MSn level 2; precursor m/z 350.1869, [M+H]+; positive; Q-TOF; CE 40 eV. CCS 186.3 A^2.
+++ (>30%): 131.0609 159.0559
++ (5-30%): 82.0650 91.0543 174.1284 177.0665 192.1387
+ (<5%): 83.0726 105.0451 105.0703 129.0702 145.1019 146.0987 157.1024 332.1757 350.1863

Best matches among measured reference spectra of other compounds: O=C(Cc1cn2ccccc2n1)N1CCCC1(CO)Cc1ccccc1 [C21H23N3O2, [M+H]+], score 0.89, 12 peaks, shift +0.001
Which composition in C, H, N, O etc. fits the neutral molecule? C21H23N3O2
Assign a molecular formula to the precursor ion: C21H24N3O2+
Functional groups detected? amide, alcohol, benzene ring, pyridine, piperidine, imidazole
Proposed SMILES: O=C(Cc1cn2ccccc2n1)N1CCCC(CO)(c2ccccc2)C1
